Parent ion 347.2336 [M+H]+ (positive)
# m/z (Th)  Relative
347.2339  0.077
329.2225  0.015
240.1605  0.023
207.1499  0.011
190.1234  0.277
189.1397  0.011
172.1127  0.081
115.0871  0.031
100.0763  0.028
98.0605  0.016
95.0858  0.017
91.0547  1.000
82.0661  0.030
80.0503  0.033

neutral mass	346.2256
formula	C20H30N2O3
fragments	190.1234 C12H16NO+, 172.1127 C12H14N+, 91.0547 C7H7+
smiles	O=C(NCC1CC(O)CN1Cc1ccccc1)C(O)C1CCCCC1
instrument	Bruker timsTOF Pro 2
collision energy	40 eV
ccs	186.0
